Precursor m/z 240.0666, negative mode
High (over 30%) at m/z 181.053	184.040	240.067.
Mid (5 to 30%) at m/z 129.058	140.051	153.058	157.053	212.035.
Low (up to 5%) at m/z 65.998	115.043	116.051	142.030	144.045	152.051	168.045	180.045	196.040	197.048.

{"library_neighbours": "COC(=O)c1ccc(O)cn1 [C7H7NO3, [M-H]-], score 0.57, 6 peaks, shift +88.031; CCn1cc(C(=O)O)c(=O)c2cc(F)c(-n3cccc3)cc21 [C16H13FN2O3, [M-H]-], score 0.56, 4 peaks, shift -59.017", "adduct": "[M-H]-", "formula": "C14H11NO3", "smiles": "c1c(C(=O)OC)cc(O)c2[nH]c3ccccc3c12", "name": "Clausine E", "main_genus": "Clausena", "instrument": "Orbitrap ID-X, MSn scans merged into one pseudo-MS2", "collision_energy": "NCE 20/40/45/60 merged"}
